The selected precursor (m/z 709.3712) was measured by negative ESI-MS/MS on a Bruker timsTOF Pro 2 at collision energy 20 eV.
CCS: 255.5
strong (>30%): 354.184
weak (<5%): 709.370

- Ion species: [2M-H]-
- Neutral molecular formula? C20H25N3O3
- Major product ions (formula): 354.184 C20H24N3O3-
